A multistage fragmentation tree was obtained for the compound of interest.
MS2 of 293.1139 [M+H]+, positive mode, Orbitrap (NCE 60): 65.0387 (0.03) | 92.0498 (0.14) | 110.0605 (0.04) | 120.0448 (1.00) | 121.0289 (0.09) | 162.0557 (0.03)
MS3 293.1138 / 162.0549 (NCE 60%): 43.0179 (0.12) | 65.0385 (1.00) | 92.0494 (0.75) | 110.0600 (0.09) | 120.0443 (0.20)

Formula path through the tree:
C14H17N2O5+, minus C5H9NO3 gives C9H8NO2+
What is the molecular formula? C14H16N2O5. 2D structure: CC(=O)Nc1ccc(C(=O)N2CCOC(C(=O)O)C2)cc1.
